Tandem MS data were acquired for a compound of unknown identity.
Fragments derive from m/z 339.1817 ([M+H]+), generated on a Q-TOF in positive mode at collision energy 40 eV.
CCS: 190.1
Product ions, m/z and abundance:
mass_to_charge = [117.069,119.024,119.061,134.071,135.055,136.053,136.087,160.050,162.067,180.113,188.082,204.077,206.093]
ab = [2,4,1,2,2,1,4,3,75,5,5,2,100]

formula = C19H22N4O2
smiles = C1CN(c2ccc(NC(=O)NC3CCc4ccccc43)cn2)CCO1
